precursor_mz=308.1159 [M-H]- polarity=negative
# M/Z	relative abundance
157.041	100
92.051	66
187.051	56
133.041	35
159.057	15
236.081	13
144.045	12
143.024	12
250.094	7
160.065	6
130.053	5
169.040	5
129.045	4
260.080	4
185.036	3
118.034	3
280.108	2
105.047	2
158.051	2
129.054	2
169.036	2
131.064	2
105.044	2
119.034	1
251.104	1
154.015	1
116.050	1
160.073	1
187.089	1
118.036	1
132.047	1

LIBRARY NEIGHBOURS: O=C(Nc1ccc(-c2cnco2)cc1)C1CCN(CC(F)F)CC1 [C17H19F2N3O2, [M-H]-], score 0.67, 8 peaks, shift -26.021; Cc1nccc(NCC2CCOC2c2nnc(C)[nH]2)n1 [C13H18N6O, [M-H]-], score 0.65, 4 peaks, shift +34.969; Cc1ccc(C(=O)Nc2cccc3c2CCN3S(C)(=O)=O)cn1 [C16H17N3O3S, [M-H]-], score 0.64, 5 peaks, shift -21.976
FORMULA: C16H15N5O2
GROUPS: amide; alcohol; benzene ring; pyridine
SMILES: Cc1cncc(C(=O)Nc2ccc(-n3cc(CO)nn3)cc2)c1
NAME: N-{4-[4-(hydroxymethyl)-1H-1,2,3-triazol-1-yl]phenyl}-5-methylpyridine-3-carboxamide
INSTRUMENT: Bruker timsTOF Pro 2
COLLISION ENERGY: 40 eV
CCS: 181.4
